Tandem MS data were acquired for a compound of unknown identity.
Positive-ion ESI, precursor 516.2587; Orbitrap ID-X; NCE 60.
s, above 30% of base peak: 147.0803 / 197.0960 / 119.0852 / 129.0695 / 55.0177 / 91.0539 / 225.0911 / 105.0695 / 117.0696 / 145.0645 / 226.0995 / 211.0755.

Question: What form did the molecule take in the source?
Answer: [M+NH4]+
Question: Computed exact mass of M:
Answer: 498.2254
Question: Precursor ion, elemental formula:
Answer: C28H38NO8+
Question: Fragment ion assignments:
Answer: 197.0960 C14H13O+, 147.0803 C10H11O+, 119.0852 C9H11+
Question: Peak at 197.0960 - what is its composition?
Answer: C14H13O+
Question: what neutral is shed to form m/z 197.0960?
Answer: C14H25NO7
Question: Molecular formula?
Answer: C28H34O8
Question: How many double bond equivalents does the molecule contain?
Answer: 12
Question: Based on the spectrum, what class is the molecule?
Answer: Lipids and lipid-like molecules > Prenol lipids > Triterpenoids
Question: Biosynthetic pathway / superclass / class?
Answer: Terpenoids > Triterpenoids
Question: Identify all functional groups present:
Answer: ester, ketone, alcohol, methoxy, furan
Question: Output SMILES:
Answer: COC(=O)CC1C2(C)C3=C(C)C(c4ccoc4)CC3OC2C(O)C2C(C)(C(=O)OC)C=CC(=O)C21C
Question: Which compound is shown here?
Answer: Deacetylnimbin
